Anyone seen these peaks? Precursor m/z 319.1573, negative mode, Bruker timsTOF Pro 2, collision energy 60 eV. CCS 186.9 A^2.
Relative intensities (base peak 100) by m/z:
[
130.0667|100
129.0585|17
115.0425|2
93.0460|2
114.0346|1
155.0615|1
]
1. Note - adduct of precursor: [M-H]-
2. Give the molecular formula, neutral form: C19H20N4O
3. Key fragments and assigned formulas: 130.0667 C9H8N-; 129.0585 C9H7N-
4. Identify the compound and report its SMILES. Cc1ccc2cc(C(=O)N3CCC(c4ccnnc4)CC3)[nH]c2c1
